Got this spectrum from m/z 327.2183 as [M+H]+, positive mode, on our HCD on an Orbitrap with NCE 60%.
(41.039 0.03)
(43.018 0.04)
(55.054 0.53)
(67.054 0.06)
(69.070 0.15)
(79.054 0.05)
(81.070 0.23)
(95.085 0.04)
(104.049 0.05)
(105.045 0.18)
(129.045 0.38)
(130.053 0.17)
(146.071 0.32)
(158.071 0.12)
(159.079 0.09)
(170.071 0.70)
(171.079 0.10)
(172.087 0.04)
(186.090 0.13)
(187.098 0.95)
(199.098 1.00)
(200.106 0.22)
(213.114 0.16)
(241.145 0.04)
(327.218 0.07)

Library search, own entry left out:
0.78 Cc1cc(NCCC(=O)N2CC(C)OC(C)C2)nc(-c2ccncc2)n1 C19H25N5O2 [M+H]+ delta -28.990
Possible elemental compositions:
C19H26N4O (+1.1 ppm), C15H31FO6 (+1.7 ppm), C9H24F2N10O (+2.3 ppm); 10 CHNOPSFCl formulas within 5 ppm
Q: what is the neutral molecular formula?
C19H26N4O
Annotated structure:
Cc1nc(NCCC2CC(C)OC(C)C2)cc(-c2ccccn2)n1
